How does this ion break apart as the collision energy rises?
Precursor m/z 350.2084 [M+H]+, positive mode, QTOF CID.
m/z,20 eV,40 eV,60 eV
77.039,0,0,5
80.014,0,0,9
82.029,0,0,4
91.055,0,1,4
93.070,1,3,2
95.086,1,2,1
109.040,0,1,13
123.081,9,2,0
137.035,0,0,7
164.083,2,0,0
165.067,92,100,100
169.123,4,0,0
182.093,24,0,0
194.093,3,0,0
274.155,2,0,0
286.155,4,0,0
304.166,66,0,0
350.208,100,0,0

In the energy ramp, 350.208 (C18H28N3O4+) starts as the base peak and 165.067 (C8H9N2O2+) ends as it.
What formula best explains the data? C18H27N3O4
Q: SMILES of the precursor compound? C(=O)(NC1CC(OCC)C12CCOCC2)c1nn2c(c1C)OCCC2
